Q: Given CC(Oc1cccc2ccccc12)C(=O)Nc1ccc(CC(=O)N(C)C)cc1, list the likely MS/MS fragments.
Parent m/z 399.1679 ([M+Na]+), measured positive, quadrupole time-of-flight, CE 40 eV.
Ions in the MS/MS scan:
[128.046, 5]  [200.093, 100]  [201.091, 4]  [202.093, 4]  [213.114, 10]  [213.117, 10]  [227.077, 4]  [230.168, 4]  [255.110, 71]  [255.115, 42]  [256.122, 30]  [279.168, 2]  [399.169, 4]
